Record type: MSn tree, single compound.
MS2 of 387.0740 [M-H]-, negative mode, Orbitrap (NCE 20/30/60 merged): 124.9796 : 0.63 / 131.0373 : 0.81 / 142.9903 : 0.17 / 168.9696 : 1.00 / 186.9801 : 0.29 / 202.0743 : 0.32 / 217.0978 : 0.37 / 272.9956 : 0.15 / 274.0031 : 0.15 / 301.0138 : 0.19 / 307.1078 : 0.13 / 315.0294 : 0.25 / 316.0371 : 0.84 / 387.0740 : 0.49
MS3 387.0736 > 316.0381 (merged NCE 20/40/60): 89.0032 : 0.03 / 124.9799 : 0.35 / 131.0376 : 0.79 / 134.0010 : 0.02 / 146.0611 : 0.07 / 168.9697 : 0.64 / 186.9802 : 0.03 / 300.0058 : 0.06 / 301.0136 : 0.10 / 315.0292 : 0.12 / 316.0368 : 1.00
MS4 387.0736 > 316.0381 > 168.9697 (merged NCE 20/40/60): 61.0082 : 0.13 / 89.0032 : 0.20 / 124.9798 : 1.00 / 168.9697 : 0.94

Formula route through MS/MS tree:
C19H16ClN2O5- -(C3H5NO)-> C16H11ClNO4-
Elemental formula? C19H17ClN2O5. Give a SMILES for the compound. CCNC(=O)c1noc(-c2cc(Cl)c(O)cc2O)c1-c1ccc(OC)cc1.
